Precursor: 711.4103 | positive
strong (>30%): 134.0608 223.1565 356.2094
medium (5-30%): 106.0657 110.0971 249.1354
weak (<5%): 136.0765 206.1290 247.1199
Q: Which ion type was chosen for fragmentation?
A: [2M+H]+
Q: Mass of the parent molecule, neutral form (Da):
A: 355.2008
Q: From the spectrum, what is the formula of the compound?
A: C19H25N5O2
Q: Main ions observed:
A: 356.2094 C19H26N5O2+, 249.1354 C12H17N4O2+, 223.1565 C11H19N4O+, 134.0608 C8H8NO+, 106.0657 C7H8N+
Q: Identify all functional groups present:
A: amide, pyrrolidine
Q: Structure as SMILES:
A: CCn1c(C2C(C3CC3)CCN2C(=O)c2[nH]ccc2C2CC2)n[nH]c1=O
Q: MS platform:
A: Bruker timsTOF Pro 2
Q: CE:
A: 40 eV
Q: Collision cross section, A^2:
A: 252.2
